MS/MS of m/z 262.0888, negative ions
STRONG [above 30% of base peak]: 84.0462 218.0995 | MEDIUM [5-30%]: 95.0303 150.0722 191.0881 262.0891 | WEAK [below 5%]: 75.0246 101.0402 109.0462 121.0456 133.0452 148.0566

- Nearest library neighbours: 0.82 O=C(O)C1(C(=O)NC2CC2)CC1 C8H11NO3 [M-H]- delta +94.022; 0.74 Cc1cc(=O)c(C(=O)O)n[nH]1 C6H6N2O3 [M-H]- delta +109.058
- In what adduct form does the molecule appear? [M-H]-
- Which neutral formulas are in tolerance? C14H14FNO3 (+1.2 ppm), C11H15F2NO4 (-3.2 ppm), C7H17N7S2 (-9.9 ppm); 20 CHNOPSFCl formulas within 10 ppm
- What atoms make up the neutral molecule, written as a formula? C14H14FNO3
- Label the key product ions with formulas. 218.0995 C13H13FNO-; 150.0722 C9H9FN-; 84.0462 C4H6NO-
- Proper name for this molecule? 1-{[2-(3-fluorophenyl)cyclopropyl]carbamoyl}cyclopropane-1-carboxylic acid
- Resolved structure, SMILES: O=C(O)C1(C(=O)NC2CC2c2cccc(F)c2)CC1
- Instrument: Bruker timsTOF Pro 2
- CE: 20/40/60 eV combined
- CCS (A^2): 166.4
